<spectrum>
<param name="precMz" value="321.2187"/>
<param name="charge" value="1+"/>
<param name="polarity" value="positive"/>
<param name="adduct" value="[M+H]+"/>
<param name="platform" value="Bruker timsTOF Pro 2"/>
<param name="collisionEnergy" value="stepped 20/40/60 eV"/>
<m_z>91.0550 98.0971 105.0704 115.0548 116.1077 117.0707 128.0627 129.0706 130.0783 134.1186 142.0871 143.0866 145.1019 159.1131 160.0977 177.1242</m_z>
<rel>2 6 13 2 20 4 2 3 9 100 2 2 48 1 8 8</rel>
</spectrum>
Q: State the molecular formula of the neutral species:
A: C18H28N2O3
Q: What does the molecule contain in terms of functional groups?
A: alcohol, urea, benzene ring
Q: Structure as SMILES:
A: Cc1ccc2c(c1)C(NC(=O)N(CC(C)O)C(C)CO)CCC2
